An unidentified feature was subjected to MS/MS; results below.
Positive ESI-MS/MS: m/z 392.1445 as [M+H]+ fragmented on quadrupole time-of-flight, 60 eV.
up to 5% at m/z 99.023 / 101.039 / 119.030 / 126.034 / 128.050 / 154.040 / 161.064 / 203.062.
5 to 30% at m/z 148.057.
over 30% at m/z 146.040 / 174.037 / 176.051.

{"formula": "C19H22FN3O3S", "smiles": "O=C(c1cnc2ccc(F)cc2c1)N1CCC(N2CCS(=O)(=O)CC2)CC1"}
